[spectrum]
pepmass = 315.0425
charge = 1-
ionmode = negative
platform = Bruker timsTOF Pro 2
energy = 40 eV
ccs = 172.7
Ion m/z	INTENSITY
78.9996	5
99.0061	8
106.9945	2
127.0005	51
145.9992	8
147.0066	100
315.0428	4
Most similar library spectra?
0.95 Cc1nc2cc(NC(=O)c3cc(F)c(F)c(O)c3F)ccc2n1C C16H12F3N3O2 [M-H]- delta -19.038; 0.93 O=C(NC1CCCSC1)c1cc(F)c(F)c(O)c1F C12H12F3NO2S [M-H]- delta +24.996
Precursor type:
[M-H]-
Formula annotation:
C13H11F3N2O2S
Can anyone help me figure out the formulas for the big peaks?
147.0066 C6H2F3O-, 145.9992 C6HF3O-, 127.0005 C6HF2O-
Proposed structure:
Cc1nc(CNC(=O)c2cc(F)c(F)c(O)c2F)c(C)s1
